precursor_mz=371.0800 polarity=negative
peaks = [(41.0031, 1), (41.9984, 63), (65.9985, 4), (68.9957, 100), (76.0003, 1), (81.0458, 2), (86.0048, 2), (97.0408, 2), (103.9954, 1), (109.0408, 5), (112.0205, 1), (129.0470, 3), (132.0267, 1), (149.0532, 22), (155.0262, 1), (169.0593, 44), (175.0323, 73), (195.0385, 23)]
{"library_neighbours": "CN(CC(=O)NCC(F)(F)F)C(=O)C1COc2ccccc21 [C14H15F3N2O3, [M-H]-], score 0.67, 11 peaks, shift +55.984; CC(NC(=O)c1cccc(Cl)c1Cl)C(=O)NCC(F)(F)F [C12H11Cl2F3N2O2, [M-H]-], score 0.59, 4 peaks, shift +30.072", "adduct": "[M-H]-", "candidate_formulas": "C13H9F5N8 (+0.7 ppm), C15H15F3N4O2S (+1.3 ppm), C13H22Cl2F4O3 (-2.5 ppm); 76 CHNOPSFCl formulas within 5 ppm", "formula": "C15H15F3N4O2S", "fragments": "175.0323 C6H5F2N2O2-; 68.9957 CF3-; 41.9984 CNO-", "groups": "amide; urea; benzene ring; trifluoromethyl", "name": "2-{[(3-phenyl-1,2-thiazol-4-yl)carbamoyl]amino}-N-(2,2,2-trifluoroethyl)propanamide", "smiles": "CC(NC(=O)Nc1csnc1-c1ccccc1)C(=O)NCC(F)(F)F", "instrument": "Orbitrap ID-X, MSn scans merged into one pseudo-MS2", "collision_energy": "merged NCE 15/20/40/60"}
